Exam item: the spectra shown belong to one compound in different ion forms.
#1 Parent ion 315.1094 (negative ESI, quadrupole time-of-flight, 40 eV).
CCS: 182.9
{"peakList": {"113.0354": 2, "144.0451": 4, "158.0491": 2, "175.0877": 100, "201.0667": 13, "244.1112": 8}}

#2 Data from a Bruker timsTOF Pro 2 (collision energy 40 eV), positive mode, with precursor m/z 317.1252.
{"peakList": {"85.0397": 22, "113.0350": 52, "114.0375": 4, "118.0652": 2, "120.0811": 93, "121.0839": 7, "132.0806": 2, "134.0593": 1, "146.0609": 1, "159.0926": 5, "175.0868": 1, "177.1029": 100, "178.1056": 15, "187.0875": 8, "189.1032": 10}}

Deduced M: 316.1167 from 315.1094 as [M-H]-; 316.1179 from 317.1252 as [M+H]+.
Assigned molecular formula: C15H16N4O4
Which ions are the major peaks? from the [M+H]+ precursor, 189.1032 C11H13N2O+; 177.1029 C10H13N2O+; 120.0811 C8H10N+; 113.0350 C4H5N2O2+; 85.0397 C3H5N2O+
Structure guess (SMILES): CN1CCc2ccc(NC(=O)CN3CC(=O)NC3=O)cc2C1=O
